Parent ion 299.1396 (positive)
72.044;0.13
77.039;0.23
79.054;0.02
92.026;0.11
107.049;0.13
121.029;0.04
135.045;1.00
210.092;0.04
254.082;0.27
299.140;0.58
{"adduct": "[M+H]+", "formula": "C17H18N2O3", "diagnostic_ions": "135.045 = methylenedioxybenzyl or methoxybenzoyl, 77.039 = phenyl", "groups": "amide; methoxy; benzene ring", "smiles": "COc1ccc(C(=O)Nc2ccc(C(=O)N(C)C)cc2)cc1", "name": "N-[4-(dimethylcarbamoyl)phenyl]-4-methoxybenzamide", "instrument": "Bruker timsTOF Pro 2", "collision_energy": "stepped 20/40/60 eV", "ccs": "177.8"}
